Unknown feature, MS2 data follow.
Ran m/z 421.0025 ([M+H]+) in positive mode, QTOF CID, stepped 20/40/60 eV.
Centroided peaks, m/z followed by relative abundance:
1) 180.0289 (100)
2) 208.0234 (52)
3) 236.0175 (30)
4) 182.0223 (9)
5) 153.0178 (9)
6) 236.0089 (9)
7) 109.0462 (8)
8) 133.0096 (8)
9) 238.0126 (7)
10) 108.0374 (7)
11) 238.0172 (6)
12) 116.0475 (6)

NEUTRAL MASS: 419.9943
PRECURSOR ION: C18H15BrFN2O2S+
FRAGMENTS: 236.0175 C11H7FNO2S+; 208.0234 C10H7FNOS+; 180.0289 C9H7FNS+
DIAGNOSTIC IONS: 109.0462 = fluorobenzyl
FORMULA: C18H14BrFN2O2S
RDBE: 12
GROUPS: amide, benzene ring, thiazole, aryl fluoride, aryl bromide
SMILES: Cc1cc(NC(=O)Cn2c(-c3ccc(F)cc3)csc2=O)ccc1Br
